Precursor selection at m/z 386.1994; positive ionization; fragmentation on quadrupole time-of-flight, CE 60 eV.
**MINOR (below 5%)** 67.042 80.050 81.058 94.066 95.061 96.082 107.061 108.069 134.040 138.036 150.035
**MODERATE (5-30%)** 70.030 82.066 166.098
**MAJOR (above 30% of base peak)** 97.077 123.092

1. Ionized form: [M+H]+
2. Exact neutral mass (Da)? 385.1914
3. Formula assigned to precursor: C20H25FN5O2+
4. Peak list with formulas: 123.092 C7H11N2+; 97.077 C5H9N2+; 82.066 C5H8N+; 70.030 C3H4NO+
5. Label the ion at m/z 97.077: C5H9N2+
6. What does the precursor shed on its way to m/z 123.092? C13H14FN3O2
7. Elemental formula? C20H24FN5O2
8. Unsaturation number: 11
9. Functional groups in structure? nitrile, urea, benzene ring, piperidine, pyrazole, aryl fluoride
10. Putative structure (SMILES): Cc1c(C(C)NC(=O)N2CCC(Oc3ccc(C#N)cc3F)CC2)cnn1C
